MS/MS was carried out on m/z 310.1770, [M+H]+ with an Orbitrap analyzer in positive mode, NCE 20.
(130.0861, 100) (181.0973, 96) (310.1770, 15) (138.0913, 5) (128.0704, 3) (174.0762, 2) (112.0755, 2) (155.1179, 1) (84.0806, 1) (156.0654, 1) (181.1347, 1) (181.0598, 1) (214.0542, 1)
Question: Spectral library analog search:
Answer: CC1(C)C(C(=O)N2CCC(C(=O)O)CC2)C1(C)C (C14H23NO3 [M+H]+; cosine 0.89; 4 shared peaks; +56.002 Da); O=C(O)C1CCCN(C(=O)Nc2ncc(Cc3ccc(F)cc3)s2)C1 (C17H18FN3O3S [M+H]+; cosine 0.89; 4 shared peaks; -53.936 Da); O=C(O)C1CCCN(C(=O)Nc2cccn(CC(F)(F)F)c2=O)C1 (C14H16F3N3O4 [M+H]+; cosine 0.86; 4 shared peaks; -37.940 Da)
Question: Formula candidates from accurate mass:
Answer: C8H20F5N7 (-1.0 ppm), C16H19N7 (-1.5 ppm), C18H22F3N (-2.3 ppm), C15H23N3O4 (+2.8 ppm), C14H28ClNO4 (-3.1 ppm); 10 CHNOPSFCl formulas within 5 ppm
Question: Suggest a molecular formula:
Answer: C15H23N3O4
Question: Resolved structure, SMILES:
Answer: CC(C)(C)c1coc(CNC(=O)N2CCCC(C(=O)O)C2)n1
